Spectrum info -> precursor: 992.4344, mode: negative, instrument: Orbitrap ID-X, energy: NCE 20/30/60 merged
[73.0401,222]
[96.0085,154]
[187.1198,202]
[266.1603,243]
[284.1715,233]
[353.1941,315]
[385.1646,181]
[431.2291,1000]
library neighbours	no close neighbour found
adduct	[M-H]-
neutral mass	993.4412
formula	C43H67N11O12S2
precursor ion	C43H66N11O12S2-
fragments	187.1198 C7H15N4O2-, 73.0401 C2H5N2O-
class	Carboxylic acids and derivatives / Amino acids, peptides, and analogues
name	Atosiban
smiles	CCOc1ccc(CC2NC(=O)CCSSCC(C(=O)N3CCCC3C(=O)NC(CCCN)C(=O)NCC(N)=O)NC(=O)C(CC(N)=O)NC(=O)C(C(C)O)NC(=O)C(C(C)CC)NC2=O)cc1
reported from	Taiwanofungus camphoratus
